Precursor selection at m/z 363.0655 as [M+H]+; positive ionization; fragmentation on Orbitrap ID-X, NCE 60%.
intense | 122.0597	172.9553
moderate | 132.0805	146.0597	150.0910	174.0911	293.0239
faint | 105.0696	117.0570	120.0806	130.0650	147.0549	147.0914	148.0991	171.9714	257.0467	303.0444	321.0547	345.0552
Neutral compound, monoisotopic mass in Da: 362.0589
Annotated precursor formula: C18H17Cl2N2O2+
MS2 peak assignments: 321.0547 C16H15Cl2N2O+; 303.0444 C16H13Cl2N2+; 293.0239 C14H11Cl2N2O+; 174.0911 C11H12NO+; 172.9553 C7H3Cl2O+; 147.0914 C9H11N2+; 146.0597 C9H8NO+; 132.0805 C9H10N+
Fragment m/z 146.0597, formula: C9H8NO+
Observed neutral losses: C2H2O (ketene) to 321.0547
Best-fit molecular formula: C18H16Cl2N2O2
From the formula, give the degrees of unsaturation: 11
What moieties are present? amide; benzene ring; aryl chloride
Enter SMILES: CC(=O)N1CCCc2ccc(NC(=O)c3ccc(Cl)cc3Cl)cc21
